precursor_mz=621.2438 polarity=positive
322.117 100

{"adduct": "[2M+Na]+", "formula": "C16H17N3O3", "rdbe": "10", "instrument": "Bruker timsTOF Pro 2", "collision_energy": "40 eV", "ccs": "255.2"}
